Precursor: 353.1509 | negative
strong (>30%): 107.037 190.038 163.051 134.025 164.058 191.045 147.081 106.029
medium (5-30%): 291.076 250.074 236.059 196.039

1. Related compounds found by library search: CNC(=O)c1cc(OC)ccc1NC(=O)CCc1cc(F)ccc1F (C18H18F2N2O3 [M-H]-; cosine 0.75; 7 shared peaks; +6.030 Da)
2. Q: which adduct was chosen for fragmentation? [M-H]-
3. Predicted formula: C20H22N2O4
4. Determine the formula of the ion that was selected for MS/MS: C20H21N2O4-
5. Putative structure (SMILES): CNC(=O)c1cc(OC)ccc1NC(=O)c1cc(C2CC2)oc1C1CC1
6. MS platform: Bruker timsTOF Pro 2
7. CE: 60 eV
8. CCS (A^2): 206.6
